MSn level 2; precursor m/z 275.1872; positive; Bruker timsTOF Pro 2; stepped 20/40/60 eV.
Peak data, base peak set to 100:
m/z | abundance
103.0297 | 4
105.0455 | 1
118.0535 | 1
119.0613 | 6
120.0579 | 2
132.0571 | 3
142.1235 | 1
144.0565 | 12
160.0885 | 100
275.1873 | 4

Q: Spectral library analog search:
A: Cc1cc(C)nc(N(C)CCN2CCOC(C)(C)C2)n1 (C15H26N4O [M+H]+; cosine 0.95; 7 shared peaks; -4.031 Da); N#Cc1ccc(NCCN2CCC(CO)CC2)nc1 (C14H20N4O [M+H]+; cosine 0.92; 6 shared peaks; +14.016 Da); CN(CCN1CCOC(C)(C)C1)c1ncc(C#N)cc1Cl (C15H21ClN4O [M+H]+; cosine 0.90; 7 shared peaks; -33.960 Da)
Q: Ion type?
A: [M+H]+
Q: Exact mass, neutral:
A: 274.1794
Q: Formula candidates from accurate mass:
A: C15H22N4O (+2.1 ppm), C12H23FN4O2 (-2.1 ppm), C13H27N2O2P (-4.0 ppm), C10H22F4N4 (+6.8 ppm), C14H26O5 (+6.9 ppm); 8 CHNOPSFCl formulas within 10 ppm
Q: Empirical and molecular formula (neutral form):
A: C15H22N4O
Q: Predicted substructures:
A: tertiary amine, nitrile, pyridine, morpholine
Q: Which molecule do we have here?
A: 6-{[2-(2,2-dimethylmorpholin-4-yl)ethyl](methyl)amino}pyridine-3-carbonitrile
Q: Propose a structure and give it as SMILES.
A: CN(CCN1CCOC(C)(C)C1)c1ccc(C#N)cn1
